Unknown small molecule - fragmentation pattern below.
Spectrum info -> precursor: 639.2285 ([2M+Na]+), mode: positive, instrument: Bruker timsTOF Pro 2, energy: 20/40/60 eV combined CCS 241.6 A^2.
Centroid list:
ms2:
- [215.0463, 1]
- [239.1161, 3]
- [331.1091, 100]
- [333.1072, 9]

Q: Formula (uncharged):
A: C15H20N2O3S
Q: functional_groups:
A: amide, sulfonamide, benzene ring
Q: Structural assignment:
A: C(C(=O)N(C)C1CCc2ccccc21)N1CCCS1(=O)=O
